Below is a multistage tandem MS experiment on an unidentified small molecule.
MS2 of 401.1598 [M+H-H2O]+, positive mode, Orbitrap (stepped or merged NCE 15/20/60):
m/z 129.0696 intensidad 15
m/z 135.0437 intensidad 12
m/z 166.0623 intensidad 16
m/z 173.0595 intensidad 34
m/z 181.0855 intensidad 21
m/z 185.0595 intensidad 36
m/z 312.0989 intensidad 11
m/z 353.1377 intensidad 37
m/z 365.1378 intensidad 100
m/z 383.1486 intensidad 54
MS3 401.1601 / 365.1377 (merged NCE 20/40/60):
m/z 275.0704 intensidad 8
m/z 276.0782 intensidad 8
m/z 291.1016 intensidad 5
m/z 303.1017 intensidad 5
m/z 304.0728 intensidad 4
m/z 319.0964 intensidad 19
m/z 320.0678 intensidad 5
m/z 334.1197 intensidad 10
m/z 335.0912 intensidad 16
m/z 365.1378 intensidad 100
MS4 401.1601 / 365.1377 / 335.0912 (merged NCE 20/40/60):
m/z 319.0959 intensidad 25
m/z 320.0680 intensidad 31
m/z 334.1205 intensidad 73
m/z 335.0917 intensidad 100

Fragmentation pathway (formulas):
C22H25O7+, minus H4O2 gives C22H21O5+, minus C2H6 gives C20H15O5+
- What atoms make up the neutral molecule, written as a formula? C22H26O8
- Can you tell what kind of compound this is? Aryltetralin lignans
- Compound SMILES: COc1cc(C2c3cc4c(cc3C(O)C(CO)C2CO)OCO4)cc(OC)c1OC
- Proper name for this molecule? Picropodophyllol
